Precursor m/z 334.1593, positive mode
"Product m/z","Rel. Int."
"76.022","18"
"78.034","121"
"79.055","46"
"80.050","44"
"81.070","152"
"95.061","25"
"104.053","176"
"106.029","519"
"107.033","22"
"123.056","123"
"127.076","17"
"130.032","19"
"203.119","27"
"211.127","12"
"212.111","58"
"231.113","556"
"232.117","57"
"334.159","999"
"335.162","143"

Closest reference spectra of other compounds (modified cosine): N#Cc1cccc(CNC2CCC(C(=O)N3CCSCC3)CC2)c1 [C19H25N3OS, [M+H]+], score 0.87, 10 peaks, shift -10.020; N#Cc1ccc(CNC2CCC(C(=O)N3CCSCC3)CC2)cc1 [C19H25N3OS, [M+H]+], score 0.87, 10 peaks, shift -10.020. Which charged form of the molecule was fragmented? [M+H]+. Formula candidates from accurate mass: C17H23N3O2S (+2.8 ppm), C15H25FNO4P (+4.5 ppm), C10H23F3N5O2P (-6.4 ppm), C13H27Cl2F2N3 (-9.0 ppm); 47 CHNOPSFCl formulas within 10 ppm. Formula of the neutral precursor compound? C17H23N3O2S. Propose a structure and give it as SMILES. O=C(NC1CCC(C(=O)N2CCSCC2)CC1)c1ccncc1. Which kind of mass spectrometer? Bruker timsTOF Pro 2. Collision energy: 20/40/60 eV combined. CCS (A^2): 187.2.
